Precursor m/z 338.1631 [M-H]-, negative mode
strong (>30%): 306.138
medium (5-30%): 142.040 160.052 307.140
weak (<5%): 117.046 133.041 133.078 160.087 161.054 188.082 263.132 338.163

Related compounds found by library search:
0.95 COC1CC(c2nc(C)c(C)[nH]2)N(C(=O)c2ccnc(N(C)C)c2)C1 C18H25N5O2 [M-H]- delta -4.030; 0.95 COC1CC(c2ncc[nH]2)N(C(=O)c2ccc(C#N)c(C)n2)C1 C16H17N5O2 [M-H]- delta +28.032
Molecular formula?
C18H21N5O2
Top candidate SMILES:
COC1CC(c2nc(C)c(C)[nH]2)N(C(=O)c2cc(C)c(C#N)cn2)C1
What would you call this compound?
6-[(2S,4R)-2-(4,5-dimethyl-1H-imidazol-2-yl)-4-methoxypyrrolidine-1-carbonyl]-4-methylpyridine-3-carbonitrile
Which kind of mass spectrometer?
Bruker timsTOF Pro 2
CE:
20 eV
Collision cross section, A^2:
179.1
